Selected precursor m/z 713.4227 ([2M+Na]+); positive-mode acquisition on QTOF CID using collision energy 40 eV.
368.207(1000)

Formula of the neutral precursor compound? C18H27N5O2. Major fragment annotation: 368.207 C18H27N5NaO2+. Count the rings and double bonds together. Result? 8.
